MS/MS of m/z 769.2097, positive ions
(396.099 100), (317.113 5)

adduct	[2M+Na]+
formula	C18H19N3O4S
instrument	Bruker timsTOF Pro 2
collision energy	40 eV
ccs	264.6
